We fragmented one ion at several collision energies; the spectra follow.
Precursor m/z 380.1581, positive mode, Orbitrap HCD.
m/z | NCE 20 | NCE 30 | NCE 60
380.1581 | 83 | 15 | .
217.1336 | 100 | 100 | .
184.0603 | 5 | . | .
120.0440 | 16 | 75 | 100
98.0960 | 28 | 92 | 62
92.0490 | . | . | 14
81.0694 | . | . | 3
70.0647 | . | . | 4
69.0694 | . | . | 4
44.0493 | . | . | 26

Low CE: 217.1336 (C13H17N2O+) most intense. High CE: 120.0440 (C7H6NO+) most intense.
Question: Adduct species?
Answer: [M+H]+
Question: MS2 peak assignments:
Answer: 217.1336 C13H17N2O+; 120.0440 C7H6NO+; 98.0960 C6H12N+; 92.0490 C6H6N+; 44.0493 C2H6N+
Question: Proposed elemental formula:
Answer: C19H20F3N3O2
Question: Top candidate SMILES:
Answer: O=C(Cc1cccnc1)N1CCCC(COc2ncccc2C(F)(F)F)C1
